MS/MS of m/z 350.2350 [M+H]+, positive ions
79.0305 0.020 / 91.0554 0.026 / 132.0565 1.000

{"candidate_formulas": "C21H27N5 (+3.1 ppm), C17H32FNO5 (+3.6 ppm), C18H33F2NOS (+7.5 ppm); 18 CHNOPSFCl formulas within 10 ppm", "formula": "C21H27N5", "precursor_ion": "C21H28N5+", "fragments": "132.0565 C7H6N3+", "smiles": "CC1CN(Cc2ccccc2)CCC1N(C)Cc1cnc2cnccn12", "instrument": "Bruker timsTOF Pro 2", "collision_energy": "stepped 20/40/60 eV", "ccs": "188.2"}
